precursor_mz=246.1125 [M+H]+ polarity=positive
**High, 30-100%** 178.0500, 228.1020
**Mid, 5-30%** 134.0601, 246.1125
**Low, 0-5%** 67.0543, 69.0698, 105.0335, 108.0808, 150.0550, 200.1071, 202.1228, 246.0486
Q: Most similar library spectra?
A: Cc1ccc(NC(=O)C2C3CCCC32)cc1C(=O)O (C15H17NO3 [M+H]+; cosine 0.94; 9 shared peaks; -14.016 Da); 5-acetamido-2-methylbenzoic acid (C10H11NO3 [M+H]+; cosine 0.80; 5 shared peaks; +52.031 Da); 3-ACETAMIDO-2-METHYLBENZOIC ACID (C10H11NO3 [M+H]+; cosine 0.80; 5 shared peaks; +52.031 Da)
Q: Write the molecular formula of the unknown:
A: C14H15NO3
Q: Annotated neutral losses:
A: H2O (water) to 228.1020
Q: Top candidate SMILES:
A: Cc1ccc(NC(=O)C2CC=CC2)cc1C(=O)O
Q: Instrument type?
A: Orbitrap ID-X
Q: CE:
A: NCE 20
